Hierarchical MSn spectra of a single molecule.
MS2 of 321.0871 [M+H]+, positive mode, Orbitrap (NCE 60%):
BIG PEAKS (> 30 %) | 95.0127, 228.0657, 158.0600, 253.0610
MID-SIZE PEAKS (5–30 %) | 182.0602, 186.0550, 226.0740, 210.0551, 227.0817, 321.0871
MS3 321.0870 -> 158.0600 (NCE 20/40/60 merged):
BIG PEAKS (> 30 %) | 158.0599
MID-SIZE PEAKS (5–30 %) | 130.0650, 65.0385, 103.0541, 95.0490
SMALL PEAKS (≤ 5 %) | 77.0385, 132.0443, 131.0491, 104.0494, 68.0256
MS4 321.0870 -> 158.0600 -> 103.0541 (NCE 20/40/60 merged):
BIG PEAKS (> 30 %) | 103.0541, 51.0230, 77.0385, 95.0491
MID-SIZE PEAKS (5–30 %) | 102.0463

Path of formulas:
C18H13N2O4+ -(C8H5NO3)-> C10H8NO+ -(C2HNO)-> C8H7+
formula	C18H12N2O4
smiles	O=C(Nc1ccc(-c2nc3ccccc3o2)c(O)c1)c1ccco1
